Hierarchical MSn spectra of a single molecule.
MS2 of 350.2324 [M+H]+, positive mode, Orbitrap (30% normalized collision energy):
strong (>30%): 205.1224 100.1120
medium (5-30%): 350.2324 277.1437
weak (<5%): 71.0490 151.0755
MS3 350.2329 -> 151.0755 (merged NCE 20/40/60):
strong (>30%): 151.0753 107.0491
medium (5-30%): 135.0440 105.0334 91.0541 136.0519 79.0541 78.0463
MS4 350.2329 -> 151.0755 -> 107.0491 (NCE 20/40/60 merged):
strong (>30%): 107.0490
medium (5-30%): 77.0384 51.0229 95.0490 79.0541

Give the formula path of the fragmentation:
C20H32NO4+ -(C11H21NO2)-> C9H11O2+ -(C2H4O)-> C7H7O+
Which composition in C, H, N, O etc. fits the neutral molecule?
C20H31NO4
Write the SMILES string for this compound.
C1(C(=O)OCCN(CC)CC)(c2ccc(OC)c(OC)c2)CCCC1
